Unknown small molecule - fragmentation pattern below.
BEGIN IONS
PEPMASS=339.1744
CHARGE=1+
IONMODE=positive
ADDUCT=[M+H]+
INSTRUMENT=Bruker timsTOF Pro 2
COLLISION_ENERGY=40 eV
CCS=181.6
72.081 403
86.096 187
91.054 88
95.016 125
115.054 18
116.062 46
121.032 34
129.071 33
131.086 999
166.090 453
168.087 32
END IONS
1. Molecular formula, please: C17H26N2O3S
2. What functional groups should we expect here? sulfone; urea; benzene ring
3. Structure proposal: CCN(C(=O)NCc1ccc2c(c1)CCC2)C(C)CS(C)(=O)=O
4. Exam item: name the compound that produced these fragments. 1-[(2,3-dihydro-1H-inden-5-yl)methyl]-3-ethyl-3-(1-methanesulfonylpropan-2-yl)urea
